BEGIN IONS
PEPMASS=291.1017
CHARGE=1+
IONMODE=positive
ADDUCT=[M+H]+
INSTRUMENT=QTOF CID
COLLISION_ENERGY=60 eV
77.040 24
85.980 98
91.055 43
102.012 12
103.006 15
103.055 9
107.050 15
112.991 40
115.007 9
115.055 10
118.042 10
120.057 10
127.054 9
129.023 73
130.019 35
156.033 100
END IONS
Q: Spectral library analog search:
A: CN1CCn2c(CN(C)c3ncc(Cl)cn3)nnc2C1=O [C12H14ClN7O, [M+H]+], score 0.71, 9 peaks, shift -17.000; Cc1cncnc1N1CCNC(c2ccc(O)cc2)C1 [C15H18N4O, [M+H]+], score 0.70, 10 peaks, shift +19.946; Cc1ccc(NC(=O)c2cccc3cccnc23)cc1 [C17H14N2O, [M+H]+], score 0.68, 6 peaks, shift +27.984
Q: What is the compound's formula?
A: C14H15ClN4O
Q: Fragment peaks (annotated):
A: 156.033 C6H7ClN3+, 130.019 C4H5ClN3+, 115.055 C9H7+, 112.991 C4H2ClN2+, 107.050 C7H7O+, 103.055 C8H7+, 91.055 C7H7+, 77.040 C6H5+
Q: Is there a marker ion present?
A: 91.055 = benzyl/tropylium; 77.040 = phenyl
Q: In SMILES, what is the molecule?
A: Oc1ccc(C2CN(c3ncncc3Cl)CCN2)cc1
